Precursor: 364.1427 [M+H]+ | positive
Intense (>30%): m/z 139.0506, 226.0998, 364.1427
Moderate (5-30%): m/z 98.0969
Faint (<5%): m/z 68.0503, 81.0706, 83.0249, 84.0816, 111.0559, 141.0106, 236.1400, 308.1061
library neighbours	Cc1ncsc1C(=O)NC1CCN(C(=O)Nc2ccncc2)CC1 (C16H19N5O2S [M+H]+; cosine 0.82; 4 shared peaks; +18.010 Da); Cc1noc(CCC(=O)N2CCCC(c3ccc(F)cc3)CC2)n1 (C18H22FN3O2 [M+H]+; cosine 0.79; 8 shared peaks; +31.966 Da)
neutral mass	363.1350
formula	C18H22ClN3O3
fragments	236.1400 C12H18N3O2+, 226.0998 C12H17ClNO+, 139.0506 C6H7N2O2+, 98.0969 C6H12N+
smiles	Cc1noc(CCC(=O)N2CCCC(COc3ccccc3Cl)C2)n1
instrument	Bruker timsTOF Pro 2
collision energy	20/40/60 eV combined
ccs	181.9
